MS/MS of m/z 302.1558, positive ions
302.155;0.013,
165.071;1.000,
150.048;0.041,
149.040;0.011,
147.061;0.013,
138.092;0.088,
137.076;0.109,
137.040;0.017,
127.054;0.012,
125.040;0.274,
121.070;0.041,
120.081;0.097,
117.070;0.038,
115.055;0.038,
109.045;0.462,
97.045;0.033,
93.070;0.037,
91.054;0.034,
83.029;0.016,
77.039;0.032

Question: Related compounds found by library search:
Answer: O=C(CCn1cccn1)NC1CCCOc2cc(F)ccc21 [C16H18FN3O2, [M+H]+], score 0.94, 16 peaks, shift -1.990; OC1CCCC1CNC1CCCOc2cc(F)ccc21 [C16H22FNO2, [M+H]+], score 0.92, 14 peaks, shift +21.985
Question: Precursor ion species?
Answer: [M+H]+
Question: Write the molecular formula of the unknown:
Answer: C18H20FNO2
Question: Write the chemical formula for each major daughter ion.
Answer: 165.071 C10H10FO+, 125.040 C7H6FO+, 109.045 C7H6F+
Question: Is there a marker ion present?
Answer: 109.045 = fluorobenzyl, 91.054 = benzyl/tropylium
Question: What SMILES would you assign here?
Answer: OCc1ccccc1CNC1CCCOc2cc(F)ccc21
Question: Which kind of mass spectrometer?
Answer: Bruker timsTOF Pro 2
Question: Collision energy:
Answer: stepped 20/40/60 eV
Question: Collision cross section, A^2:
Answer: 168.1
